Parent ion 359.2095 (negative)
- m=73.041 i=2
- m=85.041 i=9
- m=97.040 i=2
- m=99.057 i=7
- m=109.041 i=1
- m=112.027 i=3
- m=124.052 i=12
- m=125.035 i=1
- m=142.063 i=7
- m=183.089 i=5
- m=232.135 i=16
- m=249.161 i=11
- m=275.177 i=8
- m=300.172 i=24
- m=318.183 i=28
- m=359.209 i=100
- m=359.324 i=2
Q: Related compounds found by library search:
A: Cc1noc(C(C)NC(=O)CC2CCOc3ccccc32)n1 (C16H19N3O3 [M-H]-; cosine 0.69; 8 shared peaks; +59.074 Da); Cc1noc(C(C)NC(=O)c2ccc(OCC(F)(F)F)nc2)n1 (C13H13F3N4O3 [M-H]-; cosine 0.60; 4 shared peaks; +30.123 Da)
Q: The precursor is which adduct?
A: [M-H]-
Q: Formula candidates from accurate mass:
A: C16H29FN4O4 (-1.4 ppm), C19H28N4O3 (+1.8 ppm), C16H32N4O3S (-7.6 ppm); 29 CHNOPSFCl formulas within 10 ppm
Q: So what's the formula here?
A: C19H28N4O3
Q: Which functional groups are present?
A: amide
Q: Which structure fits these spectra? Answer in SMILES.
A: Cc1noc(C(C)NC(=O)CNC(=O)CC23CC4CC(CC(C4)C2)C3)n1
Q: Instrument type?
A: Bruker timsTOF Pro 2
Q: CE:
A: stepped 20/40/60 eV
Q: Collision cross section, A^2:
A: 194.0
